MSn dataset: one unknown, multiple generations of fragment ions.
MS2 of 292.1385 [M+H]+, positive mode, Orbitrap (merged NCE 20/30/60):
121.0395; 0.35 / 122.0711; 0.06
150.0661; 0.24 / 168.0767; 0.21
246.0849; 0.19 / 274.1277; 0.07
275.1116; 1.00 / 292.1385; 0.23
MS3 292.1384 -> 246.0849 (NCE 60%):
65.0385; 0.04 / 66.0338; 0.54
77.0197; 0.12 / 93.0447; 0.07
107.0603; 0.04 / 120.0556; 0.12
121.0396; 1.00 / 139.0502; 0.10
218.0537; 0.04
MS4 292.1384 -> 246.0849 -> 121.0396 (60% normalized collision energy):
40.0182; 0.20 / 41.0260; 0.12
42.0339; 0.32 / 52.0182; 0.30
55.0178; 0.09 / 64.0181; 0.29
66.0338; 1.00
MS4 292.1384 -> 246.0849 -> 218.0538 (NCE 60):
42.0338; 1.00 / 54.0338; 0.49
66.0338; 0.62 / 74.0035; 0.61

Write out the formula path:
C11H17F3N5O+ -(CH6N2)-> C10H11F3N3O+ -(C4H6F3N)-> C6H5N2O+
C11H17F3N5O+ -(CH6N2)-> C10H11F3N3O+ -(C2H4)-> C8H7F3N3O+
Formula: C11H16F3N5O
Smiles: NCCC(NC(=O)c1n[nH]c2c1CNCC2)C(F)(F)F
